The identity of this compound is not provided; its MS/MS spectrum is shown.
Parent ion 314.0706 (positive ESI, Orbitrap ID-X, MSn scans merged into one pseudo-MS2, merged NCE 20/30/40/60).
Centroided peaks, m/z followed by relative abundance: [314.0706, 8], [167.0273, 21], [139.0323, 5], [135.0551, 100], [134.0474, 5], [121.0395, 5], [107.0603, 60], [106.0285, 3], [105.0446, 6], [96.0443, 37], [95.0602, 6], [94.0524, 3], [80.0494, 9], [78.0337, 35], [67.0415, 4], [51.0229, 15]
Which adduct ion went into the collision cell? [M+H]+. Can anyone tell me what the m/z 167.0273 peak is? C7H7N2OS+. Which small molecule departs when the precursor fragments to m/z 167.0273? C7H5N3O. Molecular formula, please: C14H11N5O2S. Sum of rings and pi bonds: 12. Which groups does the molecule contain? amide; thioether; pyridine. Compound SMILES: O=C(CSc1nnc(-c2cccnc2)o1)Nc1ccccn1. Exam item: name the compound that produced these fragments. N-(2-pyridinyl)-2-[[5-(3-pyridinyl)-1,3,4-oxadiazol-2-yl]thio]acetamide.
